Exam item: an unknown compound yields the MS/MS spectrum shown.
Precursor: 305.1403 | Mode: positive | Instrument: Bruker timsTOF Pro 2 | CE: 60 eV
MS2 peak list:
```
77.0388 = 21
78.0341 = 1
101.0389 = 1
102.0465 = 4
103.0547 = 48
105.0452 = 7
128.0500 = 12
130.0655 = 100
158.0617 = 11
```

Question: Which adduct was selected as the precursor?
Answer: [M+H]+
Question: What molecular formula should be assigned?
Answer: C18H16N4O
Question: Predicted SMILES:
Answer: c1cc2c(C(=O)NCc3cn4ccccc4n3)cccc2n1C
